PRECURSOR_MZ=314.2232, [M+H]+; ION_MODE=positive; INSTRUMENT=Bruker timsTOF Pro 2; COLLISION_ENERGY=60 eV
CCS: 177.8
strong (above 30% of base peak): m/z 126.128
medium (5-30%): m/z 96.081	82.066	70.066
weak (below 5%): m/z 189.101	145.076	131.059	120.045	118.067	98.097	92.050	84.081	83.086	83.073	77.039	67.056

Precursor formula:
C19H28N3O+
Composition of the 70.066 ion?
C4H8N+
Identify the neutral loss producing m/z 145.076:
C10H19NO
Give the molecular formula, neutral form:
C19H27N3O
Sum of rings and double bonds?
8
Which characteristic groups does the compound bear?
tertiary amine, aniline nitrogen, benzene ring, piperidine
Which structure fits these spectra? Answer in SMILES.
Cc1nc(-c2cccc(NC(C)C3CCN(C)CC3)c2)oc1C
